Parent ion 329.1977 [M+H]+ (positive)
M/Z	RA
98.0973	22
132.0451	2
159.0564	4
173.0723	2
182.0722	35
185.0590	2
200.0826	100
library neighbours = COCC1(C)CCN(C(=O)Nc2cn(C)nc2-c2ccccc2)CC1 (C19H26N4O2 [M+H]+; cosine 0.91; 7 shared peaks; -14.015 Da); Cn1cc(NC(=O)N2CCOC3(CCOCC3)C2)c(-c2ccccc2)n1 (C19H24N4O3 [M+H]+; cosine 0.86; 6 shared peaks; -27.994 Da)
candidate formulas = C18H24N4O2 (+1.5 ppm), C13H25ClN8 (+4.1 ppm), C16H23F3N4 (+9.0 ppm); 30 CHNOPSFCl formulas within 10 ppm
formula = C18H24N4O2
fragments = 200.0826 C11H10N3O+, 182.0722 C11H8N3+, 98.0973 C6H12N+
name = 3-methoxy-3-methyl-N-(1-methyl-3-phenyl-1H-pyrazol-4-yl)piperidine-1-carboxamide
smiles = COC1(C)CCCN(C(=O)Nc2cn(C)nc2-c2ccccc2)C1
instrument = Bruker timsTOF Pro 2
collision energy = 40 eV
ccs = 178.9
